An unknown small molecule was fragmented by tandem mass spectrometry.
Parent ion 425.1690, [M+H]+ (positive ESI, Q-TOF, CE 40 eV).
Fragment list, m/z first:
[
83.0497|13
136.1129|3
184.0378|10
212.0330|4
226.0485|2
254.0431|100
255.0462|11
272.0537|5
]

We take [M+H]+, so the intact neutral weighs 425.1690 - 1.0073 = 424.1617 Da.
Taking C21H23F3N2O4 from the 189 candidates at 10 ppm (+1.7 ppm error, RDBE 10).
Proposed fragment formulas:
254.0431 C12H7F3NO2+, loss of C9H17NO2
212.0330 C10H5F3NO+, loss of C11H19NO3
184.0378 C9H5F3N+, loss of C12H19NO4
83.0497 C5H7O+, loss of C16H17F3N2O3
Cleaved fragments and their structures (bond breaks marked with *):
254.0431 *C(=O)c1nc(-c2cccc(C(F)(F)F)c2)oc1C
212.0330 *c1nc(-c2cccc(C(F)(F)F)c2)oc1*
83.0497 *CC1(*)CCOC1
These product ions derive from O1C(C)(C)CN(C(=O)c2nc(-c3cccc(C(F)(F)F)c3)oc2C)CC12CCOC2, molecular formula C21H23F3N2O4.
